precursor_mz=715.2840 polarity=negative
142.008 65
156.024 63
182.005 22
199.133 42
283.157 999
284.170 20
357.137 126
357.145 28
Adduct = [2M-H]-
Formula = C18H22N4O2S
Fragments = 156.024 C5H6N3OS-, 142.008 C4H4N3OS-
Smiles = CC(NC(=O)CSc1nc(N)cc(=O)[nH]1)c1ccc2c(c1)CCCC2
Instrument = Bruker timsTOF Pro 2
Collision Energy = 60 eV
Ccs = 259.9
